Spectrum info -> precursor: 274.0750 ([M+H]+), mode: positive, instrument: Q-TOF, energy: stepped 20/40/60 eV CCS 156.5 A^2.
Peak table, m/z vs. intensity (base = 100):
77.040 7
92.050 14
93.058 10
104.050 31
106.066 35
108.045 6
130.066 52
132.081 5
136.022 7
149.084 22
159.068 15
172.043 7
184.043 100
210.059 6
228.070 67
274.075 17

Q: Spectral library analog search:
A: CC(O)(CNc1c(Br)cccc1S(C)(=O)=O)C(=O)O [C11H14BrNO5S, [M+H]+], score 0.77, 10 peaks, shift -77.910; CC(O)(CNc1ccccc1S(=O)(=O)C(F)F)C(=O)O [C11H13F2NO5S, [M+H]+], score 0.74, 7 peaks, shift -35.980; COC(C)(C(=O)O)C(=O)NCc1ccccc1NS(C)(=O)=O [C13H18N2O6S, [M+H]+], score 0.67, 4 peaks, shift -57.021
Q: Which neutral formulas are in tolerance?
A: C11H15NO5S (+2.3 ppm), C13H12N3O2P (+3.7 ppm), C12H16FNOS2 (+7.3 ppm), C17H8FN3 (-9.2 ppm); 31 CHNOPSFCl formulas within 10 ppm
Q: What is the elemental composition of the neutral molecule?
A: C11H15NO5S
Q: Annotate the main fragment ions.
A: 228.070 C10H14NO3S+, 184.043 C8H10NO2S+, 130.066 C9H8N+, 106.066 C7H8N+, 104.050 C7H6N+
Q: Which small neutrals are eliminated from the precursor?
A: CH2O2 (formic acid (or H2O + CO)) to 228.070
Q: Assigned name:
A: 2-hydroxy-3-[(2-methanesulfonylphenyl)amino]-2-methylpropanoic acid
Q: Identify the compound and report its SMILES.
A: CC(O)(CNc1ccccc1S(C)(=O)=O)C(=O)O
